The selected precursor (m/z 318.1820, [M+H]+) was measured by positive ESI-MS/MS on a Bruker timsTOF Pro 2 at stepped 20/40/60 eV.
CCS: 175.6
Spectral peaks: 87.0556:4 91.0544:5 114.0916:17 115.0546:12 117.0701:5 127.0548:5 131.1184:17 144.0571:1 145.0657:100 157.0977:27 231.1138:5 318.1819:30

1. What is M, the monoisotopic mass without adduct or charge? 317.1739
2. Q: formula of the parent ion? C17H24N3O3+
3. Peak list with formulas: 157.0977 C7H13N2O2+; 145.0657 C10H9O+; 131.1184 C6H15N2O+; 115.0546 C9H7+; 114.0916 C6H12NO+
4. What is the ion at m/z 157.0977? C7H13N2O2+
5. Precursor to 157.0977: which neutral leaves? C10H11NO
6. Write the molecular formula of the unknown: C17H23N3O3
7. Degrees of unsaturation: 8
8. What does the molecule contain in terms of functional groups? tertiary amine, urea, benzene ring, morpholine, furan
9. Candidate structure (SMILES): Cc1c(CNC(=O)NCCN2CCOCC2)oc2ccccc12
